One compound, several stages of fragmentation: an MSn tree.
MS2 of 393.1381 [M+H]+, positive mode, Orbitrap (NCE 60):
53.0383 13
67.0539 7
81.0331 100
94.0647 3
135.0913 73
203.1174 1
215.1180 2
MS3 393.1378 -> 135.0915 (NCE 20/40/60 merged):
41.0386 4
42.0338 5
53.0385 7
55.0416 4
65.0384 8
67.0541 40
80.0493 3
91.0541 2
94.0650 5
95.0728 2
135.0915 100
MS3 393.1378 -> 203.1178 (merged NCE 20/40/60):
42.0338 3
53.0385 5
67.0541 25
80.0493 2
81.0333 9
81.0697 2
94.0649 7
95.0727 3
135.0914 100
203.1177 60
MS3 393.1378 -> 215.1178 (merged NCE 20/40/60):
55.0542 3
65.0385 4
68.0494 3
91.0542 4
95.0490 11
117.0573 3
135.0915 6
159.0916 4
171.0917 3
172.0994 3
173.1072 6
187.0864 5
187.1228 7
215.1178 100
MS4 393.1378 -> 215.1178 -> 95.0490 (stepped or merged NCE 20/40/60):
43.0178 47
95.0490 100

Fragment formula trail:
C21H21N4O2S+ -(C13H10N2O2S)-> C8H11N2+
C21H21N4O2S+ -(C8H6N2OS)-> C13H15N2O+ -(C7H8N2)-> C6H7O+
Which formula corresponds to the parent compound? C21H20N4O2S. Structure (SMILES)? N(Cc1ccco1)(Cc1nn(C)c2c1CCC2)C(=O)c1nc2ccccc2s1.
